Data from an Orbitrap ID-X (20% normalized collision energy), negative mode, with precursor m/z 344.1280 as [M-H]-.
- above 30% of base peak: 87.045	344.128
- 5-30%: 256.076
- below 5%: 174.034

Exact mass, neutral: 345.1358. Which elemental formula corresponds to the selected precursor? C14H22N3O5S-. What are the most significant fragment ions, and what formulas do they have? 256.076 C10H14N3O3S-; 174.034 C5H8N3O2S-; 87.045 C4H7O2-. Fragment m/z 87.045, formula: C4H7O2-. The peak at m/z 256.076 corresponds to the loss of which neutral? C4H8O2. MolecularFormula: C14H23N3O5S. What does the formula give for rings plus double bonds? 5. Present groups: carboxylic acid; alcohol; sulfonamide; piperidine; pyrazole. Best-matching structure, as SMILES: CCn1cc(S(=O)(=O)N2CCC(O)(C(C)(C)C(=O)O)CC2)cn1.
